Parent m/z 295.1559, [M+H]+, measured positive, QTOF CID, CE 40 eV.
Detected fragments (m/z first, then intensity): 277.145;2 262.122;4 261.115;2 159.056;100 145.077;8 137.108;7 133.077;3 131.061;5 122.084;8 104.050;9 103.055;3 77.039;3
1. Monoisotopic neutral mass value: 294.1481
2. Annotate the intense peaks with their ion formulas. 262.122 C16H14N4+, 159.056 C9H7N2O+, 145.077 C9H9N2+, 137.108 C8H13N2+, 131.061 C8H7N2+, 122.084 C7H10N2+, 104.050 C7H6N+
3. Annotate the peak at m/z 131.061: C8H7N2+
4. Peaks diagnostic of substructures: 77.039 = phenyl
5. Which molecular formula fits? C17H18N4O
6. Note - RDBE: 11
7. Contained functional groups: amide, aniline nitrogen, benzene ring, pyrazole
8. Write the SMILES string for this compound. CN(C)c1ccccc1NC(=O)c1n[nH]c2ccc(C)cc12
